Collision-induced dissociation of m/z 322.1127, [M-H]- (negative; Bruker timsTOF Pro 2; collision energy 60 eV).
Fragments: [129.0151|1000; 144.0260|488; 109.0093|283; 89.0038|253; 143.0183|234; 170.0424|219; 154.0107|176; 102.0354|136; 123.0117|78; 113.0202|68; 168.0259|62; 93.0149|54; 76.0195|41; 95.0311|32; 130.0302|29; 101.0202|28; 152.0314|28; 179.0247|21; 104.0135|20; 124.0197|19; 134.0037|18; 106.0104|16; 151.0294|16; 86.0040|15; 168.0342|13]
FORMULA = C14H15F2N5O2
RDBE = 9
GROUPS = amide, benzene ring, aryl fluoride
SMILES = CC(C)c1nnnn1CC(=O)N1CCOc2c(F)ccc(F)c21
